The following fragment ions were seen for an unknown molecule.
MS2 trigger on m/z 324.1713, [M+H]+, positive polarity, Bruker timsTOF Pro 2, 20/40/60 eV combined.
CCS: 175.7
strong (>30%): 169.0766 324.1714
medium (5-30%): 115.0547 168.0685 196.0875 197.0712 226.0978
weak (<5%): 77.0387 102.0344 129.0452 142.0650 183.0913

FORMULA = C19H21N3O2
SMILES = O=C(c1nc2ccccc2nc1C1CC1)N1CC(C2CCOC2)C1
